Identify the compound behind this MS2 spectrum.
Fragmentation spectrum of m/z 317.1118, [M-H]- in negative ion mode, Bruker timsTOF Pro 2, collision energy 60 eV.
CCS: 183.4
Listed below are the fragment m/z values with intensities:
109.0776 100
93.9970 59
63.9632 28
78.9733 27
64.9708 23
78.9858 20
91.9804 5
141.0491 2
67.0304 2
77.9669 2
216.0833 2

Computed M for [M-H]-: 317.1118 + 1.0073 = 318.1191
Within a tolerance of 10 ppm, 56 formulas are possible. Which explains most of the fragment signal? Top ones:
C12H22N4O2S2 +2.1 ppm, 100%
C9H20F2N4O4S +5.5 ppm, 100%
C14H23ClN2O2S +6.9 ppm, 100%
C13H23N2O3PS +7.5 ppm, 100%
Parsimony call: C12H22N4O2S2 (+2.1 ppm, RDBE 4) beats C9H20F2N4O4S, which covers the fragments equally but needs more heteroatom kinds.
Working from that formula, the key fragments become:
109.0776 C6H9N2-, loss of C6H12N2O2S2
93.9970 CH4NO2S-, loss of C11H17N3S
91.9804 CH2NO2S-, loss of C11H19N3S
78.9858 CH3O2S-, loss of C11H18N4S
78.9733 HNO2S-, loss of C12H20N3S
64.9708 HO2S-, loss of C12H20N4S
63.9632 O2S-, loss of C12H21N4S
Which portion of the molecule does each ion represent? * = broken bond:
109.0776 *NCC1CCCN(*)C1
93.9970 *NS(C)(=O)=O
91.9804 *NS(C)(=O)=O
78.9858 *S(C)(=O)=O
Final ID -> CC(C)c1nsc(N2CCCC(CNS(C)(=O)=O)C2)n1 | C12H22N4O2S2
